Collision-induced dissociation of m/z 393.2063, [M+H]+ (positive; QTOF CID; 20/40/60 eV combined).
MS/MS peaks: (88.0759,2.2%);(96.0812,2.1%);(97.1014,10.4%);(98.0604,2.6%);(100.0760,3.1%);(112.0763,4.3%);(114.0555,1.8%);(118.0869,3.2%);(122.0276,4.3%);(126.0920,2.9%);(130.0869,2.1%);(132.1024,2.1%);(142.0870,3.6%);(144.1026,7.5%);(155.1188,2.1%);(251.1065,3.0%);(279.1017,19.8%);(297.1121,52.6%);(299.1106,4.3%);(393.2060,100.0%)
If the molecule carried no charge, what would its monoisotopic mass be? 392.1981
State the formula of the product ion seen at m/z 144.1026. C7H14NO2+
So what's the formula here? C17H32N2O6S
Inferred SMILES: CC1CCCCC1OCCN1CCOC(CN(CC(=O)O)S(C)(=O)=O)C1
